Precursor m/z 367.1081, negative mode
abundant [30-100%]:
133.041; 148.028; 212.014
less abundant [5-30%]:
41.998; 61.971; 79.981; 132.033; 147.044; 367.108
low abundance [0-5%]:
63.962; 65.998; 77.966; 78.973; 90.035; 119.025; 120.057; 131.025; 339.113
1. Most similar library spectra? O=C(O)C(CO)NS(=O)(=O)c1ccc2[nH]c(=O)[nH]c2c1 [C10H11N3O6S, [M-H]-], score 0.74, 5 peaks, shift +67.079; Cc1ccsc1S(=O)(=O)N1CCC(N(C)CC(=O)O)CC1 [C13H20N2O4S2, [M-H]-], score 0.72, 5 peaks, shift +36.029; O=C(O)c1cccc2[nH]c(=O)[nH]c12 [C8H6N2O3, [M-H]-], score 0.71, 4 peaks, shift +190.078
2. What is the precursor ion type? [M-H]-
3. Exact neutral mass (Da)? 368.1154
4. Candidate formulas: C15H20N4O5S (-0.2 ppm), C14H26FN2O2PS2 (-1.0 ppm), C13H22FN2O7P (+1.4 ppm), C23H16N2O3 (-1.9 ppm); 59 CHNOPSFCl formulas within 5 ppm
5. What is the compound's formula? C15H20N4O5S
6. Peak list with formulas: 212.014 C7H6N3O3S-, 133.041 C7H5N2O-, 41.998 CNO-
7. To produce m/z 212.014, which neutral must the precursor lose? C8H13NO2
8. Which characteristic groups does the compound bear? amide; sulfonamide; benzene ring
9. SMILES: O=S(=O)(NC(C)C(=O)NC(C)(C)C)c1ccc2[nH]c(=O)c(=O)[nH]c2c1
10. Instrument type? Orbitrap ID-X, MSn scans merged into one pseudo-MS2
11. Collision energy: merged NCE 20/40/45/60
